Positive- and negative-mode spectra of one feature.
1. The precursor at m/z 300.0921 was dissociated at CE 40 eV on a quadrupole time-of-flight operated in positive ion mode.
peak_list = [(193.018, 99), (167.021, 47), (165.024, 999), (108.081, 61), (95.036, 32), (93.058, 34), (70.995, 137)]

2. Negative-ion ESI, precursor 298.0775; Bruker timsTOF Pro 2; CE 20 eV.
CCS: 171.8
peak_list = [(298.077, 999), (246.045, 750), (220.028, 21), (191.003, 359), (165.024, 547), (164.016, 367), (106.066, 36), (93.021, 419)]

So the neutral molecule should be 299.0848 from 300.0921 as [M+H]+, 299.0848 from 298.0775 as [M-H]-.
1. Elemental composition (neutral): C14H13N5OS
2. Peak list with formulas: from the [M-H]- precursor, 246.045 C10H8N5OS-; 191.003 C7H3N4OS-; 165.024 C6H5N4S-; 164.016 C8H6NOS-; 106.066 C7H8N-
3. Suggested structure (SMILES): C#CCN(CC#CC)C(=O)Cc1csc(-c2nnc[nH]2)n1
